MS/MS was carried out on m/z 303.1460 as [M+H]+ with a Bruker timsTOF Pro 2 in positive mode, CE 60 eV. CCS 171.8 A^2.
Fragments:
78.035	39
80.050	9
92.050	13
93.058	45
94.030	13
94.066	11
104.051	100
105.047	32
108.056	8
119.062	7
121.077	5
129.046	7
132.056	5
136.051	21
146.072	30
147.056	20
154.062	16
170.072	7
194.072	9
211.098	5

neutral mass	302.1379
precursor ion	C15H19N4O3+
fragments	146.072 C8H8N3+, 105.047 C6H5N2+, 104.051 C7H6N+, 93.058 C6H7N+, 78.035 C5H4N+
formula	C15H18N4O3
rdbe	9
groups	ester, alcohol, aniline nitrogen, pyridine, pyrimidine
smiles	CCOC(=O)c1cnc(NC(CO)c2ccccn2)nc1C
